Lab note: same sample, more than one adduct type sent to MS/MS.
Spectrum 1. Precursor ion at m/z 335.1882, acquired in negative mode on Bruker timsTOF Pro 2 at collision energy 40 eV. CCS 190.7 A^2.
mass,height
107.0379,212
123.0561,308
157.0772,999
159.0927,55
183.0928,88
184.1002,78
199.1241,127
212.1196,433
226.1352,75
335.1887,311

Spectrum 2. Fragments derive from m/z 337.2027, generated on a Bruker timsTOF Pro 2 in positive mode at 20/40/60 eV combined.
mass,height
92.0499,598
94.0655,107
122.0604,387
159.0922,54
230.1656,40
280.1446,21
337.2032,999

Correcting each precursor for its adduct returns 336.1955 from 335.1882 as [M-H]-; 336.1954 from 337.2027 as [M+H]+.
{"formula": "C20H24N4O", "fragments": "from the [M+H]+ precursor, 230.1656 C14H20N3+; 159.0922 C10H11N2+; 122.0604 C7H8NO+; 94.0655 C6H8N+; 92.0499 C6H6N+", "smiles": "c1c(C)ccc2[nH]c(C3CCCN(Cc4cccnc4OC)C3)nc12"}
